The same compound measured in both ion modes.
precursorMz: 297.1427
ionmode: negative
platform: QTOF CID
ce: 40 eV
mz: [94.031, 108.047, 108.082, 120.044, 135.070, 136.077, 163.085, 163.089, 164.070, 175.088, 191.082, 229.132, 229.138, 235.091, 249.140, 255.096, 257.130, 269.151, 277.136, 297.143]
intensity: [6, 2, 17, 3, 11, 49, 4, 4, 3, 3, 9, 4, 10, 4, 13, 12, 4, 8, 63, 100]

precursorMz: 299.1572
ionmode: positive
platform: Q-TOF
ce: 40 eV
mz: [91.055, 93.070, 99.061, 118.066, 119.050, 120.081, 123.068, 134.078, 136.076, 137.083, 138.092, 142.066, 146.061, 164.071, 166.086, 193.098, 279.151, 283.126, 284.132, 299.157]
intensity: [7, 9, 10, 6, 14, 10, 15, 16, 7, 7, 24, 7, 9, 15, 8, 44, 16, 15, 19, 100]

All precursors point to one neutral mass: 298.1500 from 297.1427 as [M-H]-, 298.1499 from 299.1572 as [M+H]+.
Formula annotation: C15H20F2N2O2
What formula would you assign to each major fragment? from the [M+H]+ precursor, 284.132 C14H18F2N2O2+; 279.151 C15H20FN2O2+; 193.098 C10H13N2O2+; 138.092 C8H12NO+; 134.078 C6H10F2N+
Structure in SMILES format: CC(C)c1cc(C(=O)N2CCC(F)(F)C(C)C2)cc(O)n1
